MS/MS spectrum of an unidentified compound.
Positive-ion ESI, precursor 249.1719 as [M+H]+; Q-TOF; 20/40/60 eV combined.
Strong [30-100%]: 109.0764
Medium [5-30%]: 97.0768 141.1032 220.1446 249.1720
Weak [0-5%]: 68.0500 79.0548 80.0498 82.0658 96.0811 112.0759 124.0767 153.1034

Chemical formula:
C13H20N4O
Structure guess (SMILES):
Cc1n[nH]c(C)c1CNC(=O)C1C2CCNCC21
